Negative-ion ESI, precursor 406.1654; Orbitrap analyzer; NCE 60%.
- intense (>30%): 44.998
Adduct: [M+HCOO]-
Formula: C18H24ClN5O
Smiles: O=C(NCCc1cnc2c(Cl)cnn2c1)N1CC(C2CCCCC2)C1
